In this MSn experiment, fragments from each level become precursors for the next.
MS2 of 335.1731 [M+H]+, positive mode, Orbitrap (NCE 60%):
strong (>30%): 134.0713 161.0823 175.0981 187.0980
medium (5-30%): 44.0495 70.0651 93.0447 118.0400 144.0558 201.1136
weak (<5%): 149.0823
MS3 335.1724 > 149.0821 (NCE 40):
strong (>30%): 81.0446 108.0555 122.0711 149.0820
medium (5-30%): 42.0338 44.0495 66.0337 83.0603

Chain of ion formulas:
C17H19N8+ -(C10H10N4)-> C7H9N4+
Provide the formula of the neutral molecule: C17H18N8
Structural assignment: Cc1cc(N2CCN(c3ncnc4cc[nH]c34)CC2)n2nccc2n1
